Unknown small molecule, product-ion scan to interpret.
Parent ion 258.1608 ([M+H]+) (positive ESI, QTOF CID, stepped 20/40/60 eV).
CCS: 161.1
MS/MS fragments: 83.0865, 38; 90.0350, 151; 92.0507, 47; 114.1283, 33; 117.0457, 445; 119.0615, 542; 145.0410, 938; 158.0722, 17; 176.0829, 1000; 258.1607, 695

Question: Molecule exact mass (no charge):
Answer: 257.1528
Question: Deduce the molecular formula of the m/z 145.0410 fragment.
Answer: C8H5N2O+
Question: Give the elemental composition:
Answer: C15H19N3O
Question: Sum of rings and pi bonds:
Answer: 8
Question: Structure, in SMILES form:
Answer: CC(N(C)C(=O)c1ccc2[nH]cnc2c1)C1(C)CC1
